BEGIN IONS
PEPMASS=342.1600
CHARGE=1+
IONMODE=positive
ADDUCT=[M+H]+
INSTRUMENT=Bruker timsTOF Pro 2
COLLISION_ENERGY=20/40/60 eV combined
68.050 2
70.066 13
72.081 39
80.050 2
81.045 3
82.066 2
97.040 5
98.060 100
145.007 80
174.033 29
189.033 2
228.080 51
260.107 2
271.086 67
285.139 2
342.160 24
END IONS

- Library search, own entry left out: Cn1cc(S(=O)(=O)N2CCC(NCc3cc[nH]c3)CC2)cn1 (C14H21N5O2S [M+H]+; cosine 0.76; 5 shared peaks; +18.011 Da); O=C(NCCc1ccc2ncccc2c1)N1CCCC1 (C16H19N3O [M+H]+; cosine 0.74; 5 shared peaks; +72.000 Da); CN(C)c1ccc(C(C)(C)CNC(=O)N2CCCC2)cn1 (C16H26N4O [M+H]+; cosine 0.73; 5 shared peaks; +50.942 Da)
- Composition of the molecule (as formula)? C14H23N5O3S
- Molecular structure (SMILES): C=CCN(C)C(=O)NC1CCN(S(=O)(=O)c2cnn(C)c2)CC1
